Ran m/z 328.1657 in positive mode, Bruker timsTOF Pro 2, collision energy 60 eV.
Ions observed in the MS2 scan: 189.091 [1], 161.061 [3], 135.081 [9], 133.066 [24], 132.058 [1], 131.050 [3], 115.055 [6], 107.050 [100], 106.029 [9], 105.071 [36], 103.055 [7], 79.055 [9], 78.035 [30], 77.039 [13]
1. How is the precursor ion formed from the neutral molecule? [M+H]+
2. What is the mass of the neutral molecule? 327.1583
3. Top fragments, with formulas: 135.081 C9H11O+; 133.066 C9H9O+; 107.050 C7H7O+; 106.029 C6H4NO+; 105.071 C8H9+; 79.055 C6H7+; 78.035 C5H4N+; 77.039 C6H5+
4. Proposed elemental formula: C18H21N3O3
5. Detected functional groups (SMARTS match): amide; benzene ring; pyridine
6. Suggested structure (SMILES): CCOc1ccc(CC(CNC(=O)c2ccccn2)C(N)=O)cc1
